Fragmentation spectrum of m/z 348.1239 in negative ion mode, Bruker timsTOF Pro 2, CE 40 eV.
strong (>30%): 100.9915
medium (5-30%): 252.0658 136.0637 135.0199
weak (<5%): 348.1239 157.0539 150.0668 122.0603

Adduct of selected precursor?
[M-H]-
What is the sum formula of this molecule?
C16H20ClN5O2
Please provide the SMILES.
c1(Cl)cnn(C2CCN(C(=O)Nc3noc4c3CCCC4)CC2)c1
Which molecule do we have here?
4-(4-chloro-1H-pyrazol-1-yl)-N-(4,5,6,7-tetrahydro-1,2-benzoxazol-3-yl)piperidine-1-carboxamide
